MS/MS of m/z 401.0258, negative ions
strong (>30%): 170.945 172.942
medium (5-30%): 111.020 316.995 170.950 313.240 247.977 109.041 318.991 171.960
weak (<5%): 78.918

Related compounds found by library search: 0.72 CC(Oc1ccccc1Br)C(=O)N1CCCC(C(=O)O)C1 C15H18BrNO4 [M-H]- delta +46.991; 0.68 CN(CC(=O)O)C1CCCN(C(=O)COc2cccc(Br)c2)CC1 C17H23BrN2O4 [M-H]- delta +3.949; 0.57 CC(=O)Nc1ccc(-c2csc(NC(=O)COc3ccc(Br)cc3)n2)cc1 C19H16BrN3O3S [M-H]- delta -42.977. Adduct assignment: [M-H]-. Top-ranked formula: C17H15BrN4O3. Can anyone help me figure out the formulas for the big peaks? 316.995 C14H10BrN2O2-, 170.945 C6H4BrO-, 109.041 C5H5N2O-, 78.918 Br-. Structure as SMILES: Cc1noc(C(C)NC(=O)c2ccc(Oc3ccc(Br)cc3)nc2)n1. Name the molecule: 6-(4-bromophenoxy)-N-[1-(3-methyl-1,2,4-oxadiazol-5-yl)ethyl]pyridine-3-carboxamide. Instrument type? Bruker timsTOF Pro 2. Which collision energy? 40 eV. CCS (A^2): 197.7.
